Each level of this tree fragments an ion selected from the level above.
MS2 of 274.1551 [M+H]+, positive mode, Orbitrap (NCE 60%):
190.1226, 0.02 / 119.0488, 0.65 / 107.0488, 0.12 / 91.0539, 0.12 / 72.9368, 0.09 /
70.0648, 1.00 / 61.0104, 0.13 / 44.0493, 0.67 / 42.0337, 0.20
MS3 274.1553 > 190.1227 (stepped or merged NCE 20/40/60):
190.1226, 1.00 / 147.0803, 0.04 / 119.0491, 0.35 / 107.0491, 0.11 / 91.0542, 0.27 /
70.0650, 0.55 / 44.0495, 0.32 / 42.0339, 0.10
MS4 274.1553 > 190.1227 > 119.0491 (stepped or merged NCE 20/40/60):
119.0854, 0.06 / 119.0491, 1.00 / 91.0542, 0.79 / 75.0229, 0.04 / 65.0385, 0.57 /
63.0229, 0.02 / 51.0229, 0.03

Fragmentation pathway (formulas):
C15H20N3O2+ -(C3H4N2O)-> C12H16NO+ -(C4H9N)-> C8H7O+
Formula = C15H19N3O2
Smiles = Cc1nc(CN2CCC(c3ccc(O)cc3)CC2)no1
